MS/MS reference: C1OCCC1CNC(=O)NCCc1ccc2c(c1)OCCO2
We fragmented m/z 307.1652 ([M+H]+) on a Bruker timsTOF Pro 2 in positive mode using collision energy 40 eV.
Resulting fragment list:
{"data": [
  {"mz": 67.054, "intensity": 9.9},
  {"mz": 85.065, "intensity": 15.6},
  {"mz": 91.054, "intensity": 15.7},
  {"mz": 102.092, "intensity": 33.6},
  {"mz": 107.049, "intensity": 2.8},
  {"mz": 119.049, "intensity": 8.9},
  {"mz": 163.076, "intensity": 100.0},
  {"mz": 206.081, "intensity": 4.3}
]}
CCS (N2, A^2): 165.1
